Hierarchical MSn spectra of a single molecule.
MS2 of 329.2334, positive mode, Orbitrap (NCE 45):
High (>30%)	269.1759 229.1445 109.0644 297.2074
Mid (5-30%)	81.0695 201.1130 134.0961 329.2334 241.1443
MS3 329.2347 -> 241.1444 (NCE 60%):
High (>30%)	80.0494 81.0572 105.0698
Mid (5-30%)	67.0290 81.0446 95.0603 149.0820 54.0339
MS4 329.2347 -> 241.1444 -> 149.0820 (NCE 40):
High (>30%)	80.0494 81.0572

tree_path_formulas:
C19H29N4O+ -(C5H12O)-> C14H17N4+ -(C7H8)-> C7H9N4+
Q: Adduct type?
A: [M+H]+
Q: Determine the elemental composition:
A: C19H28N4O
Q: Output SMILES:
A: CCn1c(Cc2ccccc2C)nnc1N1CCCC(C)(OC)C1
